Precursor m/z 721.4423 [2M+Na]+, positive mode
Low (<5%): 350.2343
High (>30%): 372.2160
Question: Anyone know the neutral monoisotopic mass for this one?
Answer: 349.2253
Question: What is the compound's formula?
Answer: C20H31NO4
Question: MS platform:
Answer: Bruker timsTOF Pro 2
Question: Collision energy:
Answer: 60 eV
Question: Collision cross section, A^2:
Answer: 284.6
